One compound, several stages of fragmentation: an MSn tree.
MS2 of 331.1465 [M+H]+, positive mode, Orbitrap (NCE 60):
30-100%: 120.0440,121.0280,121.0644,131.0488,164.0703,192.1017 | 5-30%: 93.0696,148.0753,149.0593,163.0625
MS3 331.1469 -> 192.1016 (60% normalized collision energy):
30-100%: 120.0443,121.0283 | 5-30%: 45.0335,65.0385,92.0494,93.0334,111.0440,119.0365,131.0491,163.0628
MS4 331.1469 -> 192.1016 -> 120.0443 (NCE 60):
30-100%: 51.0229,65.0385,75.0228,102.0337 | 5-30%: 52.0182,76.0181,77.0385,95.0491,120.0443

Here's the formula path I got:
C18H23N2O2S+ -(C7H9NS)-> C11H14NO2+ -(C4H8O)-> C7H6NO+
Question: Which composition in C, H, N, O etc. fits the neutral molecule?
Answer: C18H22N2O2S
Question: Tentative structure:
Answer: c1ccc(C(=O)NCCN2CCc3sccc3C2)c(OCC)c1
